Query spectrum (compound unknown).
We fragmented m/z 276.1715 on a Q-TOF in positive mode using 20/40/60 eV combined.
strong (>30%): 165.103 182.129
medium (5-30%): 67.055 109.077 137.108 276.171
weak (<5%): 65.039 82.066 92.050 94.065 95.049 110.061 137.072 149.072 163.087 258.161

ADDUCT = [M+H]+
FORMULA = C15H21N3O2
GROUPS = amide
SMILES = CCc1n[nH]c(=O)c(CNC(=O)C2CC=CC2)c1CC
NAME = N-[(5,6-diethyl-3-oxo-2,3-dihydropyridazin-4-yl)methyl]cyclopent-3-ene-1-carboxamide
